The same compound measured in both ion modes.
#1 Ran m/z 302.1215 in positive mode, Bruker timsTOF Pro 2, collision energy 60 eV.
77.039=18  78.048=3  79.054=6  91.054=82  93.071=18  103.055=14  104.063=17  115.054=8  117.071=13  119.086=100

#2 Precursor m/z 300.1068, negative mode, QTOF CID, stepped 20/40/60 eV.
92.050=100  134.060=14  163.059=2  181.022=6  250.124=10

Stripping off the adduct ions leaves 301.1142 from 302.1215 as [M+H]+; 301.1141 from 300.1068 as [M-H]-.
- What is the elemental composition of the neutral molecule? C17H19NO2S
- Fragment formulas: from the [M+H]+ precursor, 119.086 C9H11+; 104.063 C8H8+; 93.071 C7H9+; 91.054 C7H7+; 77.039 C6H5+
- Proposed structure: Cc1ccc(C)c(CS(=O)CC(=O)Nc2ccccc2)c1
